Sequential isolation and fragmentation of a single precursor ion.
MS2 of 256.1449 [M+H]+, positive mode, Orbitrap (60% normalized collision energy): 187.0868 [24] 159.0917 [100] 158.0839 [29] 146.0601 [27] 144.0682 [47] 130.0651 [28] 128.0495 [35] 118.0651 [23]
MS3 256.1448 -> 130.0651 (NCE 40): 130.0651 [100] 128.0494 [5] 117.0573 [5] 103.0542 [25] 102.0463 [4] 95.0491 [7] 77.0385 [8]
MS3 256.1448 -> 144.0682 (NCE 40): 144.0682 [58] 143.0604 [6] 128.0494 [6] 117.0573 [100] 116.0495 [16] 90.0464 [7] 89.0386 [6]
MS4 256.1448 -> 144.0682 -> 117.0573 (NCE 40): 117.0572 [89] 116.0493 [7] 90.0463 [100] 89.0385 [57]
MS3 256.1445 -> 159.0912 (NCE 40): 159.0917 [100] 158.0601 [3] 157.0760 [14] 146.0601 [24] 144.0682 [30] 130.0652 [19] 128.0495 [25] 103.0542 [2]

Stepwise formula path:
C15H18N3O+ -(C6H10N2O)-> C9H8N+
C15H18N3O+ -(C6H10NO)-> C9H8N2+ -(CHN)-> C8H7N+
C15H18N3O+ -(C5H7NO)-> C10H11N2+
Question: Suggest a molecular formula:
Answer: C15H17N3O
Question: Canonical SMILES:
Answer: CNc1cc(C(=O)N2CCCC2)c2ccccc2n1
